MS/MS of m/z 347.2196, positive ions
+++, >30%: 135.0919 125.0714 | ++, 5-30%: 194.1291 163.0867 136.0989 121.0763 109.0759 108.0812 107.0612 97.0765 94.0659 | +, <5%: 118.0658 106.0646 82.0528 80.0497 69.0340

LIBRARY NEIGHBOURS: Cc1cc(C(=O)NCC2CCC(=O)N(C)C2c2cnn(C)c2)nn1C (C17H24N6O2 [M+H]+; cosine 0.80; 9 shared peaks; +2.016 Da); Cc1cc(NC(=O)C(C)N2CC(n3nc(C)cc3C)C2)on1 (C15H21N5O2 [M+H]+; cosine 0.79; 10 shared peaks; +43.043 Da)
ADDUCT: [M+NH4]+
CANDIDATE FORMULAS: C17H23N5O2 (+1.8 ppm), C14H27ClF3N3 (+3.7 ppm), C15H22F3N5 (+9.2 ppm); 26 CHNOPSFCl formulas within 10 ppm
FORMULA: C17H23N5O2
FRAGMENTS: 135.0919 C8H11N2+; 125.0714 C6H9N2O+; 121.0763 C7H9N2+; 107.0612 C6H7N2+; 97.0765 C5H9N2+
RDBE: 9
GROUPS: amide; urea; benzene ring; piperidine; imidazole
SMILES: C(CCc1nc2ccccc2[nH]1)NC(=O)N1CCC(C(N)=O)CC1
INSTRUMENT: Bruker timsTOF Pro 2
COLLISION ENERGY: 60 eV
CCS: 182.8
